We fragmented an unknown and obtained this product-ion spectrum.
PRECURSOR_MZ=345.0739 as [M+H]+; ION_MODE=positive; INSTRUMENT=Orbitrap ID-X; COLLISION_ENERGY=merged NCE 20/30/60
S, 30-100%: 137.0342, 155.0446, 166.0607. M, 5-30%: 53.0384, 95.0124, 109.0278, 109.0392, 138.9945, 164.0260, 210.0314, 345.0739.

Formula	C16H13ClN4O3
Smiles	Cn1nc(C(=O)NCc2cc(-c3ccc(Cl)cc3)on2)ccc1=O
